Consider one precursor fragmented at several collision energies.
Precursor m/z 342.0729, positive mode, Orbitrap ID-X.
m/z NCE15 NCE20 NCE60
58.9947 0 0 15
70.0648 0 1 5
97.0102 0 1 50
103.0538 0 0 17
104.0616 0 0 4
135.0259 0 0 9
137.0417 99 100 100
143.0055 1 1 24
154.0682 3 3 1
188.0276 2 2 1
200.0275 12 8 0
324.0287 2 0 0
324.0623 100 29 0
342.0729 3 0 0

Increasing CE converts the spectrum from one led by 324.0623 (C16H16ClFNOS+) to one led by 137.0417 (C8H9S+).
- What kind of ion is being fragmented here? [M+H]+
- Top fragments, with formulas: 324.0623 C16H16ClFNOS+; 200.0275 C9H8ClFNO+; 143.0055 C7H5ClF+; 137.0417 C8H9S+; 97.0102 C5H5S+
- Elemental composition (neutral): C16H17ClFNO2S
- Structure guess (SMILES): CC(O)(CNC(=O)Cc1c(F)cccc1Cl)Cc1ccsc1
- Common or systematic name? 2-(2-chloro-6-fluorophenyl)-N-{2-hydroxy-2-[(thiophen-3-yl)methyl]propyl}acetamide
